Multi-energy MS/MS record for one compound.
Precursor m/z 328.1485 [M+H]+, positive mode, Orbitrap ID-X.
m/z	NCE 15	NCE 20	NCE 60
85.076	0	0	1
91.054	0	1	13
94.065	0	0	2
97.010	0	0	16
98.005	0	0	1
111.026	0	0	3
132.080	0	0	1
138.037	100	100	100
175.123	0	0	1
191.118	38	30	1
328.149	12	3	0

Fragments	191.118 C11H15N2O+; 138.037 C7H8NS+; 91.054 C7H7+
Formula	C18H21N3OS
Smiles	c1cccc(CN2CCN(Cc3nc4c(s3)CCC4)CC2=O)c1
